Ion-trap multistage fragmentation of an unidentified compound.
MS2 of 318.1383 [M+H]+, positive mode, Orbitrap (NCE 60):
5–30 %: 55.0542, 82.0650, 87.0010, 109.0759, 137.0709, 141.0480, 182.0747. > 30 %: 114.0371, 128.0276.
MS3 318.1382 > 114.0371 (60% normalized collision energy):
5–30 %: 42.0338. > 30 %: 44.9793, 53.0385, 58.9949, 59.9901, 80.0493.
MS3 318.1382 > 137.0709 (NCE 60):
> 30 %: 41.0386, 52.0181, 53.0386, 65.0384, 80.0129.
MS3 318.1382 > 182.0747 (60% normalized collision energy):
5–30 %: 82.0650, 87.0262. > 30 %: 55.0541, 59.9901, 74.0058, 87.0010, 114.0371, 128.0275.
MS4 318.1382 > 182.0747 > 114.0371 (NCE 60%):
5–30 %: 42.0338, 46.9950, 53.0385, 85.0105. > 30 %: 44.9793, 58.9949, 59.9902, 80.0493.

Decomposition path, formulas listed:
C15H20N5OS+ -(C8H11N3S)-> C7H9N2O+
C15H20N5OS+ -(C7H8N2O)-> C8H12N3S+
{"formula": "C15H19N5OS", "smiles": "Cc1nsc(N2CCC(COc3ccc(C4CC4)nn3)C2)n1"}
